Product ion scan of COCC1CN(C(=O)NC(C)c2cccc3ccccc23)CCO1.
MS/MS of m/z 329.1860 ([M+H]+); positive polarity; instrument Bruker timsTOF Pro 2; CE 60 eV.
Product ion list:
74.060 5 (C3H8NO+), 77.038 11 (C6H5+), 100.076 5 (C5H10NO+)
111.026 2, 115.054 35, 127.055 36 (C10H7+)
128.062 28 (C10H8+), 129.070 34 (C10H9+), 152.062 11 (C12H8+)
153.070 76 (C12H9+), 154.078 46 (C12H10+), 155.086 100 (C12H11+)
